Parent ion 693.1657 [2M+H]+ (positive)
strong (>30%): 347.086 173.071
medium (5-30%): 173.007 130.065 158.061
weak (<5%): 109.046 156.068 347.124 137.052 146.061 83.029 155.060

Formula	C17H15FN2O3S
Fragments	347.086 C17H16FN2O3S+; 173.071 C10H9N2O+; 173.007 C7H6FO2S+
Rdbe	11
Smiles	Cc1cc(S(=O)(=O)NCc2cc(=O)[nH]c3ccccc23)ccc1F
Instrument	Bruker timsTOF Pro 2
Collision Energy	60 eV
Ccs	251.2
